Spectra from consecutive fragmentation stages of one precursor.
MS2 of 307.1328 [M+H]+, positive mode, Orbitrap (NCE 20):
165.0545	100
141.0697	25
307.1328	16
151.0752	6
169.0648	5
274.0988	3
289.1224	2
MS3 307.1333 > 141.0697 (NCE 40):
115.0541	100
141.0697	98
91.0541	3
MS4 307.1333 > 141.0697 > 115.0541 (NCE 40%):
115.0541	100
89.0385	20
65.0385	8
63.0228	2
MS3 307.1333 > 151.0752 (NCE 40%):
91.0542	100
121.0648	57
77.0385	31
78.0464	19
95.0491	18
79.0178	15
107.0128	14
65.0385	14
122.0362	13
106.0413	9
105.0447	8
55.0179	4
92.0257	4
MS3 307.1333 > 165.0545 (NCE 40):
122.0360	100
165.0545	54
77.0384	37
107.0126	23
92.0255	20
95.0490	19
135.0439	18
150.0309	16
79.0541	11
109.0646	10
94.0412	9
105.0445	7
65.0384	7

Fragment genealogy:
C20H19O3+ -(C9H10O3)-> C11H9+ -(C2H2)-> C9H7+
C20H19O3+ -(C11H8O)-> C9H11O2+
C20H19O3+ -(C11H10)-> C9H9O3+
1. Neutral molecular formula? C20H18O3
2. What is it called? 1-(2,4-dimethoxyphenyl)-2-(2-naphthyl)ethanone
3. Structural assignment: COc1ccc(C(=O)Cc2ccc3ccccc3c2)c(OC)c1
